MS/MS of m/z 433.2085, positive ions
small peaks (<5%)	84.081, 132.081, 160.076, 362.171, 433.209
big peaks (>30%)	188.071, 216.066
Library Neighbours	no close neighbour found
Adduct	[M+H]+
Candidate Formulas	C13H30ClFN8O5 (+0.1 ppm), C21H28N4O6 (+0.8 ppm), C18H29FN4O7 (-1.9 ppm), C21H36O5S2 (+1.9 ppm), C15H29FN10S2 (+2.3 ppm); 73 CHNOPSFCl formulas within 5 ppm
Formula	C21H28N4O6
Groups	carboxylic acid, amide, primary amine, aniline nitrogen, benzene ring
Smiles	Cc1c(CC(=O)NCCCCC(NC(=O)C(C)N)C(=O)O)c(=O)oc2cc(N)ccc12
Name	D-Ala-Lys-AMCA
Instrument	Orbitrap ID-X
Collision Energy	stepped or merged NCE 20/30/60
